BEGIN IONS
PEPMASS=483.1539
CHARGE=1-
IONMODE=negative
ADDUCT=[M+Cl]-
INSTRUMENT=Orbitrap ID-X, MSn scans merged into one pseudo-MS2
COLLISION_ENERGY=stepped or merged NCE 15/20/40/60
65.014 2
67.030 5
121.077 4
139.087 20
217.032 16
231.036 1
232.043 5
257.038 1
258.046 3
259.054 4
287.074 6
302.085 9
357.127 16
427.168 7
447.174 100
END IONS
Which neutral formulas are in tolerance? C18H32F3O7P (+1.6 ppm), C21H23F3N6O2 (+2.3 ppm), C16H29F4N4O4P (-3.9 ppm); 102 CHNOPSFCl formulas within 5 ppm
Formula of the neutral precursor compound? C21H23F3N6O2
Assign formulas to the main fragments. 447.174 C21H22F3N6O2-; 427.168 C21H21F2N6O2-; 259.054 C11H5F2N6-
Inferred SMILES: OC1CCC(Nc2ncc3nc(Nc4c(F)cc(F)cc4F)n(C4CCOC4)c3n2)CC1
Library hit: Tanzisertib
